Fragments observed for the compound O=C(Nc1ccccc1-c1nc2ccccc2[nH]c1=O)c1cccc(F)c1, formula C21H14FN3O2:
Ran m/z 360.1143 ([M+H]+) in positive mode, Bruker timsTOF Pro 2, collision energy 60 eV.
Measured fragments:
strong (>30%): 123.0245 [C7H4FO+] 95.0292 [C6H4F+]
medium (5-30%): 75.0230 [C6H3+] 74.0151
weak (<5%): 221.0709 [C14H9N2O+]
